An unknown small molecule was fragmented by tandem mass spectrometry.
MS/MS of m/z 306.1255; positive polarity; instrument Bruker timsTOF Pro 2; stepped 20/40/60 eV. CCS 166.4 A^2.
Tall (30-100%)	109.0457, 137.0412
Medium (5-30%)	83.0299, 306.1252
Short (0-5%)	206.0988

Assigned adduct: [M+H]+. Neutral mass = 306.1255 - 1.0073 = 305.1182 Da.
Mass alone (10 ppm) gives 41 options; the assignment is C15H16FN3O3, error +2.1 ppm, RDBE 9.
Fragment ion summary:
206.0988 C12H13FNO+, loss of C3H4N2O2
137.0412 C8H6FO+, loss of C7H11N3O2
109.0457 C7H6F+, loss of C8H11N3O3; fluorobenzyl
Each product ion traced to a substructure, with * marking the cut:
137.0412 *C(=O)c1ccc(F)c(C)c1
109.0457 *c1ccc(F)c(C)c1
Solution: 4-fluoro-3-methyl-N-[(3S,4S)-4-(1H-pyrazol-4-yloxy)oxolan-3-yl]benzamide (C15H16FN3O3), SMILES C1(Oc2cn[nH]c2)COCC1NC(=O)c1ccc(F)c(C)c1.
